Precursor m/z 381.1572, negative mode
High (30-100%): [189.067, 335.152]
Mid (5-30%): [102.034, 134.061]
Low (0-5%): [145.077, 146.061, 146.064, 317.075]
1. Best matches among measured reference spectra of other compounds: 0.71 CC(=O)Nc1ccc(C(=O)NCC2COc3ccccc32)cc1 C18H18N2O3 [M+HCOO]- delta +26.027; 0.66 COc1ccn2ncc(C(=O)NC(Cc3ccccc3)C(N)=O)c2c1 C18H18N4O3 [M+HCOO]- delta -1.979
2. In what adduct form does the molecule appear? [M+HCOO]-
3. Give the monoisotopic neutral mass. 336.1586
4. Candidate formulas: C19H20N4O2 (+1.1 ppm), C13H25ClN4O4 (+7.6 ppm), C15H26ClFN2O3 (-7.7 ppm), C13H24F4O5 (+9.0 ppm), C14H18F2N8 (-9.7 ppm); 45 CHNOPSFCl formulas within 10 ppm
5. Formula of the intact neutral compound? C19H20N4O2
6. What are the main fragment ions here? 335.152 C19H19N4O2-; 189.067 C10H9N2O2-; 145.077 C9H9N2-; 134.061 C8H8NO-; 102.034 C7H4N-
7. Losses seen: CH2O2 (formic acid from the adduct) to 335.152
8. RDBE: 12
9. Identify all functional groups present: amide; nitrile; urea; benzene ring
10. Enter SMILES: CN(Cc1cccc(C#N)c1)C(=O)NCCc1cccc(C(N)=O)c1
11. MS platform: Bruker timsTOF Pro 2
12. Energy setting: 20/40/60 eV combined
13. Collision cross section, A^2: 185.8
